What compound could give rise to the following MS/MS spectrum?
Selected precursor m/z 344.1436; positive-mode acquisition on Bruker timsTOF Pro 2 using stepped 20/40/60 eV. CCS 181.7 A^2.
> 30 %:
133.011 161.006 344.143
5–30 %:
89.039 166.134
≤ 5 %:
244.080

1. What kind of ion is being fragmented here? [M+H]+
2. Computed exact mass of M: 343.1354
3. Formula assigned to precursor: C18H22N3O2S+
4. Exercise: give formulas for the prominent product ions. 166.134 C9H16N3+, 161.006 C9H5OS+, 133.011 C8H5S+
5. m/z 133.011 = C8H5S+
6. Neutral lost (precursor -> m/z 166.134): C9H6O2S
7. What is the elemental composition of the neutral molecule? C18H21N3O2S
8. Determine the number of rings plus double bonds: 10
9. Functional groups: amide, urea, benzene ring, piperidine, thiophene
10. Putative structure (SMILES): O=C(c1ccc2sccc2c1)N1CCC(N2CCCNC2=O)CC1
